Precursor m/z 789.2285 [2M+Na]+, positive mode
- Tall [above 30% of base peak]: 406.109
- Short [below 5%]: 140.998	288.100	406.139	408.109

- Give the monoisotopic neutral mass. 383.1191
- What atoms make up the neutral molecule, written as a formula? C21H21NO4S
- Please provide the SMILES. Cc1c(C(=O)N(Cc2ccccc2)C2CCS(=O)(=O)C2)oc2ccccc12
- Instrument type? Bruker timsTOF Pro 2
- Collision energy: 60 eV
- Collision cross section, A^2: 270.0
